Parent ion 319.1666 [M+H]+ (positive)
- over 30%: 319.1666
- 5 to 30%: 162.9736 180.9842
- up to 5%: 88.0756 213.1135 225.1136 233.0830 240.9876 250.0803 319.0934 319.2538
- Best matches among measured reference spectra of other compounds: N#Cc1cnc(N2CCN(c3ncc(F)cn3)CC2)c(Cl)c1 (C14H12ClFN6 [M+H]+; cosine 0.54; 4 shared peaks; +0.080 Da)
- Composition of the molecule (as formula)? C18H18N6
- Which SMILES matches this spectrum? c1cncc(-c2nc3c(c(N4CCc5cn[nH]c5C4)n2)CCC3)c1
- MS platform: Orbitrap ID-X
- Energy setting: 20% (normalized)
